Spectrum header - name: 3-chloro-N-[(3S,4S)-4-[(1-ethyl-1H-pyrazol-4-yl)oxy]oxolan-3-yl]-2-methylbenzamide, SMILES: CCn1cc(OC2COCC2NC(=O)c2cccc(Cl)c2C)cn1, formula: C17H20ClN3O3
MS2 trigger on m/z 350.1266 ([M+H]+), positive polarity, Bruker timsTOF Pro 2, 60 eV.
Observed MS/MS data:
125.016(1.00) 153.011(0.20) 89.040(0.14) 99.001(0.08) 113.072(0.03)
